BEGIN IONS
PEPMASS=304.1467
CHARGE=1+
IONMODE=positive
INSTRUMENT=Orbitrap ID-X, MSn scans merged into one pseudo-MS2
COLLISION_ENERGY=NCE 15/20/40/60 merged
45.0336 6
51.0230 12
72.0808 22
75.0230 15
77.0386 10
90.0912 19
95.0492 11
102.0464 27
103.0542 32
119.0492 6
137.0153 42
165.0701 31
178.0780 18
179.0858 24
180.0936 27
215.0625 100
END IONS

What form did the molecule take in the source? [M+H]+. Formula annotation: C18H22ClNO. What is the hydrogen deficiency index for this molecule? 8. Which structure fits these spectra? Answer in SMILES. CN(C)CCOC(C)(c1ccccc1)c1ccc(Cl)cc1. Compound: Chlorphenoxamine.
